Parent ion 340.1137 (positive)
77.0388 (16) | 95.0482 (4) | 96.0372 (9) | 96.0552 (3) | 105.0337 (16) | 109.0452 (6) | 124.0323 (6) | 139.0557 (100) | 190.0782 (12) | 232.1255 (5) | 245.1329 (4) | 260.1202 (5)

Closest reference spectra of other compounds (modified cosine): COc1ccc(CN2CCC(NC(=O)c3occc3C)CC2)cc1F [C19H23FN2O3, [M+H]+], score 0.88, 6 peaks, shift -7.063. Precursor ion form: [M+H]+. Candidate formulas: C15H18FN3O3S (+3.3 ppm), C12H23Cl2N5S (+3.8 ppm), C11H17N9S2 (+4.7 ppm), C17H16F3NO3 (-5.3 ppm), C10H16F3N7OS (-7.3 ppm); 74 CHNOPSFCl formulas within 10 ppm. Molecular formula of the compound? C15H18FN3O3S. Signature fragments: 109.0452 = fluorobenzyl; 77.0388 = phenyl. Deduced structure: O=S(=O)(Cc1ccc(OC)c(F)c1)c1nnc2n1CCCCC2. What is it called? 3-[(3-fluoro-4-methoxyphenyl)methanesulfonyl]-5H,6H,7H,8H,9H-[1,2,4]triazolo[4,3-a]azepine. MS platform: Bruker timsTOF Pro 2. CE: 60 eV. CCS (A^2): 172.1.
